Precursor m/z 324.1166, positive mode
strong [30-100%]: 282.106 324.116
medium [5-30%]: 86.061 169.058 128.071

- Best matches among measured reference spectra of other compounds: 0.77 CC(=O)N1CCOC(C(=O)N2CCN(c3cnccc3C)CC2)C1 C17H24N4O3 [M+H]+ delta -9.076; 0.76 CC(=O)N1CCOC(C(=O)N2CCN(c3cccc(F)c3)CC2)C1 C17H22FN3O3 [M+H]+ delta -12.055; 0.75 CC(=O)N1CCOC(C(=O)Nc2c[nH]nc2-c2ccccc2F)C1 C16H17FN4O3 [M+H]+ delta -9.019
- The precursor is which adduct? [M+H]+
- Formula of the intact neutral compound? C15H15F2N3O3
- Product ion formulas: 282.106 C13H14F2N3O2+, 169.058 C8H7F2N2+, 86.061 C4H8NO+
- Mass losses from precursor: C2H2O (ketene) to 282.106
- Which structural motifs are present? amide; benzene ring; morpholine; aryl fluoride
- Known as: 1-(2-{3-[(3,5-difluorophenyl)methyl]-1,2,4-oxadiazol-5-yl}morpholin-4-yl)ethan-1-one
- In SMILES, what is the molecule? CC(=O)N1CCOC(c2nc(Cc3cc(F)cc(F)c3)no2)C1
- Instrument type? Bruker timsTOF Pro 2
- Which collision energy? 20 eV
- Collision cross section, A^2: 164.8
